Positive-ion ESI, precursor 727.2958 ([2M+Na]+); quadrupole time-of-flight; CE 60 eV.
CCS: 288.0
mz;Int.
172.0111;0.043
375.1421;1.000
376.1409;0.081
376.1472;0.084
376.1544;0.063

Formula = C19H20N4O3
Precursor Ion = C38H40N8NaO6+
Fragments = 375.1421 C19H20N4NaO3+, 172.0111 C6H3N3NaO2+
Smiles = Cc1onc2c(=O)n(C)nc(C(=O)N(c3ccccc3)C3CCCC3)c12
